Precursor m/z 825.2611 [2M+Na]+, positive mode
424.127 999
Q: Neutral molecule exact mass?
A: 401.1363
Q: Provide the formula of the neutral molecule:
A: C18H19F4N3O3
Q: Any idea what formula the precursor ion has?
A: C36H38F8N6NaO6+
Q: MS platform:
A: Bruker timsTOF Pro 2
Q: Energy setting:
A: stepped 20/40/60 eV
Q: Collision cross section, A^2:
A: 267.2
